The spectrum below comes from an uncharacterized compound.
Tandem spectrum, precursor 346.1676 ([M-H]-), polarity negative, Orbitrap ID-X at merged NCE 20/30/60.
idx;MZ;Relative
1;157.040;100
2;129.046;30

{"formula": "C20H21N5O", "smiles": "CCC1c2ccccc2CCN1C(=O)Cc1ccc(-n2cnnn2)cc1"}
